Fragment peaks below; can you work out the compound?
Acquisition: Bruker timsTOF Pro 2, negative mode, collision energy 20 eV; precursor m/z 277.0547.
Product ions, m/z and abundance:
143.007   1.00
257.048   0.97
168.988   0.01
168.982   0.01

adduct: [M-H]-
formula: C14H12ClFN2O
name: 2-(3-chloro-2-fluorophenyl)-N-(2-methylpyridin-3-yl)acetamide
smiles: Cc1ncccc1NC(=O)Cc1cccc(Cl)c1F
